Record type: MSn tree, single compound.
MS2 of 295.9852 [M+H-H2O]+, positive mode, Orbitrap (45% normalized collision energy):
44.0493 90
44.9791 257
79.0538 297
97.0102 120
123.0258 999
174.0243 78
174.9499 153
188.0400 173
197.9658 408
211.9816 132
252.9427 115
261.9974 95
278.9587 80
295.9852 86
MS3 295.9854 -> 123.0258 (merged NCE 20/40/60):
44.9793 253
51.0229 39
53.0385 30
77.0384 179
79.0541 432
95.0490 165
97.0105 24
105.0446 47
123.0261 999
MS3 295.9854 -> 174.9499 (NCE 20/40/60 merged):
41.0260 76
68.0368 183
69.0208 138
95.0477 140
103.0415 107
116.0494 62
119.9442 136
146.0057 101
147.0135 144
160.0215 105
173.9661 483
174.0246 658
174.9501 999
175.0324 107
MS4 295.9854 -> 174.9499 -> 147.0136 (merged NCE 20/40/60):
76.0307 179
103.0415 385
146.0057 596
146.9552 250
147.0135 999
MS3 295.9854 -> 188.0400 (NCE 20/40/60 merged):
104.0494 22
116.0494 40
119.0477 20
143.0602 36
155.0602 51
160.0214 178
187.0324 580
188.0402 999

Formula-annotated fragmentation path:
C11H11BrN3S+ -(C4H4BrN3)-> C7H7S+
FORMULA: C11H12BrN3OS
SMILES: CC(O)(CNc1ncc(Br)cn1)c1cccs1
